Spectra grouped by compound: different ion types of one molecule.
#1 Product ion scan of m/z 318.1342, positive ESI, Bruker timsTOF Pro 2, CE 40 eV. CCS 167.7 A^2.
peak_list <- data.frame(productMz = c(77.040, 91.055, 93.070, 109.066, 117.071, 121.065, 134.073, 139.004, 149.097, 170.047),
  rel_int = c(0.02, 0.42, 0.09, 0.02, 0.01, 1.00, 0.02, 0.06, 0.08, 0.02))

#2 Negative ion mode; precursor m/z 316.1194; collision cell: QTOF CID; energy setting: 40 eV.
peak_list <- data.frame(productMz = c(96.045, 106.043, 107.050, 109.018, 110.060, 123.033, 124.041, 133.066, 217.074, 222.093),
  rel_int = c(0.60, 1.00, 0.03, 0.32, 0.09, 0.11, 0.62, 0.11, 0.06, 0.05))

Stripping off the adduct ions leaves 317.1269 from 318.1342 as [M+H]+; 317.1267 from 316.1194 as [M-H]-.
formula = C17H19NO5
fragments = from the [M-H]- precursor, 133.066 C9H9O-; 124.041 C6H6NO2-; 109.018 C5H3NO2-; 106.043 C7H6O-; 96.045 C5H6NO-
smiles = COc1ccccc1CC(C)N(C)C(=O)c1cc(C(=O)O)co1
